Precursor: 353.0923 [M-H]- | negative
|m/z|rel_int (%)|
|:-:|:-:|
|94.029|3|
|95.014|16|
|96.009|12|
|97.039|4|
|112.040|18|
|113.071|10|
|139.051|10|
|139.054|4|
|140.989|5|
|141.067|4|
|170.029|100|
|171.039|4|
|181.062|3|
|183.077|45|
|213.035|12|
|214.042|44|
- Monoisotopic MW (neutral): 354.0998
- Neutral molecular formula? C14H18N4O5S
- Parent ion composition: C14H17N4O5S-
- Top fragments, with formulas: 183.077 C8H11N2O3-; 170.029 C7H8NO2S-; 112.040 C5H6NO2-
- Annotated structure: CCN(C(=O)CSCC(=O)Nc1cc(C)on1)C1CC(=O)NC1=O
- Name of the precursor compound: N-(2,5-dioxopyrrolidin-3-yl)-N-ethyl-2-({[(5-methyl-1,2-oxazol-3-yl)carbamoyl]methyl}sulfanyl)acetamide
- Instrument: Bruker timsTOF Pro 2
- Collision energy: 40 eV
- CCS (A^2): 183.5
